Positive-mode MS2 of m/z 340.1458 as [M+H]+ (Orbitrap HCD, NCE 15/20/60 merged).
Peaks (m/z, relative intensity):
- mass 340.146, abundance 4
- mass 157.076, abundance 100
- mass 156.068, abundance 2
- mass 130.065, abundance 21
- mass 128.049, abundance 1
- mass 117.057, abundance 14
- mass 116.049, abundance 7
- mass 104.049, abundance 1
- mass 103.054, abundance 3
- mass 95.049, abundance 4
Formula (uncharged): C19H18FN3O2. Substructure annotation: amide; methoxy; benzene ring; pyrazole; aryl fluoride. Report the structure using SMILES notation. COc1cccc(C(=O)N(C)Cc2ccn(-c3ccccc3)n2)c1F.
